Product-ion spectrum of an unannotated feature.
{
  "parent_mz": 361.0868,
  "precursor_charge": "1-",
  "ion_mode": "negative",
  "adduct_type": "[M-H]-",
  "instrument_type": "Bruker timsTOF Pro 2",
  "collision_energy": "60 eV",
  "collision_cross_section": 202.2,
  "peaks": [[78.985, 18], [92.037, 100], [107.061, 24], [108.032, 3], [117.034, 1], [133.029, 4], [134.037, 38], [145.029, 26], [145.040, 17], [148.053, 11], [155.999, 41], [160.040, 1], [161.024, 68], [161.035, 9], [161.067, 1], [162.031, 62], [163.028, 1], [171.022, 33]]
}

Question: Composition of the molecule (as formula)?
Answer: C17H18N2O5S
Question: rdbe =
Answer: 10
Question: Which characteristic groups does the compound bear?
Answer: amide; sulfone; methoxy; benzene ring; pyridine
Question: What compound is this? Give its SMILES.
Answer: COc1ccc2c(c1)CC(C(=O)Nc1cc(S(C)(=O)=O)ccn1)CO2
